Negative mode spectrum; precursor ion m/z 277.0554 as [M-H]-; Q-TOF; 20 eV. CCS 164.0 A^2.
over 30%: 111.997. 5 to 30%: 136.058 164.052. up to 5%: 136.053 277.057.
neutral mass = 278.0622
formula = C14H12ClFN2O
rdbe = 9
groups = amide, benzene ring, pyridine, aryl fluoride, aryl chloride
smiles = Cc1cc(CNC(=O)c2ccncc2Cl)ccc1F
name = 3-chloro-N-[(4-fluoro-3-methylphenyl)methyl]pyridine-4-carboxamide
